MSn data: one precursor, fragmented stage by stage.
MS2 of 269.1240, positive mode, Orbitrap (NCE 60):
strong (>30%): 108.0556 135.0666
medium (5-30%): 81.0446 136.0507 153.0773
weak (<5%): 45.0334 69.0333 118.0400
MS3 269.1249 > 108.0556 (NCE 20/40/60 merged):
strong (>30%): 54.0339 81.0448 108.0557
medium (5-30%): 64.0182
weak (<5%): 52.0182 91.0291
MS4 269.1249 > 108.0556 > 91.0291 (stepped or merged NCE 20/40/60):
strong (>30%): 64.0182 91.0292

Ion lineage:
C11H17N4O4+ -(C6H11NO4)-> C5H6N3+ -(H3N)-> C5H3N2+
adduct	[M+H]+
formula	C11H16N4O4
class	Imidazodiazepines
name	pentostatin
smiles	OCC1OC(n2cnc3c2NC=NCC3O)CC1O
reported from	Streptomyces antibioticus, Aspergillus nidulans
